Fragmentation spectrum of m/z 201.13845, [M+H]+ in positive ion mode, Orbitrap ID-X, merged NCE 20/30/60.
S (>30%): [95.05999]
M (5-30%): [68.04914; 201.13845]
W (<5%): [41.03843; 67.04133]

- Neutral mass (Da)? 200.1313
- Identify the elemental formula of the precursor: C13H17N2+
- What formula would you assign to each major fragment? 95.05999 C5H7N2+
- Write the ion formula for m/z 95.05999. C5H7N2+
- Going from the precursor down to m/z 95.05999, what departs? C8H10
- Chemical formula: C13H16N2
- Calculate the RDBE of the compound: 7
- What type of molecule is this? Benzenoids > Benzene and substituted derivatives > Xylenes
- Detected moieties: benzene ring, imidazole
- Any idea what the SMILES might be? c1(C(C)c2cnc[nH]2)cccc(C)c1C
